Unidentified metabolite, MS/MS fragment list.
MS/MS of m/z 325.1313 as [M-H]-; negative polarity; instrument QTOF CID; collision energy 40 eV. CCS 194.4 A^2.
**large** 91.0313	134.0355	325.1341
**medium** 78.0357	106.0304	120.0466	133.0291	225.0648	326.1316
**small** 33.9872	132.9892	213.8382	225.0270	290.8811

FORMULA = C17H18N4O3
SMILES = CCC(NC(=O)c1ccc2n[nH]c(=O)n2c1)c1ccc(OC)cc1
